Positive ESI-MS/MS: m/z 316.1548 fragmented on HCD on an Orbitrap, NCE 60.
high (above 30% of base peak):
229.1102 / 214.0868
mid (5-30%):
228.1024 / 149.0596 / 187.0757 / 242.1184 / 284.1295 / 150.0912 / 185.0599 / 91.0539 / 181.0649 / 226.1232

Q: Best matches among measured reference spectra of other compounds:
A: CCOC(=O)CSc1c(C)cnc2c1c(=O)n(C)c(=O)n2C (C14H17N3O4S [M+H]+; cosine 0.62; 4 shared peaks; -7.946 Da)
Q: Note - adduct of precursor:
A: [M+H]+
Q: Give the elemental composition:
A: C18H21NO4
Q: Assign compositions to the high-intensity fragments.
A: 229.1102 C14H15NO2+, 228.1024 C14H14NO2+, 214.0868 C13H12NO2+, 187.0757 C12H11O2+, 149.0596 C9H9O2+
Q: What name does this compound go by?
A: Cephalotaxine
Q: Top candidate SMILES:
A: COC1=CC23CCCN2CCc2cc4c(cc2C3C1O)OCO4
Q: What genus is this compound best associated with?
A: Cephalotaxus
